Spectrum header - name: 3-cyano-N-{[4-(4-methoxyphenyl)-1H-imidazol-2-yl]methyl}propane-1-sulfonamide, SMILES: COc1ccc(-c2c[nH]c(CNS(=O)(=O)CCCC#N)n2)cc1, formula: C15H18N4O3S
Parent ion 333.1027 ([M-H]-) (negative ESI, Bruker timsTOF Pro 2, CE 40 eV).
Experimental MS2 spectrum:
#Ion m/z, rel. int.
78.9715, 3
79.9802, 100
93.9958, 32
147.0232, 93
Ion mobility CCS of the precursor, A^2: 199.5
